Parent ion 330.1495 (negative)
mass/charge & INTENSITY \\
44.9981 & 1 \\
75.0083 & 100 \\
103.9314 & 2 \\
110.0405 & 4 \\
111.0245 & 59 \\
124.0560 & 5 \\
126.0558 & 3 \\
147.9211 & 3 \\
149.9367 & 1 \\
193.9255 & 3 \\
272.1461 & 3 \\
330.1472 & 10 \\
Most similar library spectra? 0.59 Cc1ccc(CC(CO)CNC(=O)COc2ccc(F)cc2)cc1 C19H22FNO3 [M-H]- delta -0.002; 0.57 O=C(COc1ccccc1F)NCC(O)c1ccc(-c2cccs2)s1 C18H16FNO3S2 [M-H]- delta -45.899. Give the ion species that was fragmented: [M-H]-. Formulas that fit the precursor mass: C22H21NO2 (-1.4 ppm), C12H27FNO6P (+2.3 ppm), C11H26FN3O5S (-2.8 ppm), C17H24F3NS (-4.2 ppm), C19H22FNO3 (-4.8 ppm); 21 CHNOPSFCl formulas within 5 ppm. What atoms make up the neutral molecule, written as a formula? C19H22FNO3. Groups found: amide, alcohol, benzene ring, aryl fluoride. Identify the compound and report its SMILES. CC(O)(CCc1ccccc1)CNC(=O)COc1ccc(F)cc1. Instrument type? Orbitrap ID-X, MSn scans merged into one pseudo-MS2. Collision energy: merged NCE 15/20/40/60.
